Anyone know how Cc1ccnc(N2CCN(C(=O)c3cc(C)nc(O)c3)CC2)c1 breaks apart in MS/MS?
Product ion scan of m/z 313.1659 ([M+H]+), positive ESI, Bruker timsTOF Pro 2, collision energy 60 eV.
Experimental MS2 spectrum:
mz;Abund
108.0449;100
92.0501;59
135.0921;53
80.0501;46
136.0398;26
133.0767;19
121.0764;18
109.0765;18
67.0185;12
65.0391;9
94.0656;6
143.0613;4
108.0814;4
135.0565;4
147.0918;4
179.0822;4
132.0684;4
159.0931;3
146.0841;3
148.0886;3
